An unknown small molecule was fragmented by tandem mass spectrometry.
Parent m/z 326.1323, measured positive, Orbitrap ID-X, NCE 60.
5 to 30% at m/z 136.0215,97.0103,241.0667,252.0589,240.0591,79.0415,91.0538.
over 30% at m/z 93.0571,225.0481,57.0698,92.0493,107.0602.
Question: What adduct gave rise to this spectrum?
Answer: [M+H]+
Question: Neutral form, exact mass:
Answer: 325.1249
Question: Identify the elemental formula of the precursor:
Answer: C18H20N3OS+
Question: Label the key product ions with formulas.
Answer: 252.0589 C14H10N3S+; 240.0591 C13H10N3S+; 225.0481 C13H9N2S+; 136.0215 C7H6NS+; 107.0602 C6H7N2+; 93.0571 C6H7N+; 92.0493 C6H6N+; 57.0698 C4H9+
Question: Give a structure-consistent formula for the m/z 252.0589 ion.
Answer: C14H10N3S+
Question: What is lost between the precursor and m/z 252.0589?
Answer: C4H10O
Question: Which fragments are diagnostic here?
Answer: 57.0698 = butyl cation
Question: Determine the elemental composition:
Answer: C18H19N3OS
Question: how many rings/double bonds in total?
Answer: 11
Question: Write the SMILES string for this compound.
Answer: CC(C)(C)C(=O)N(Cc1ccccn1)c1nc2ccccc2s1
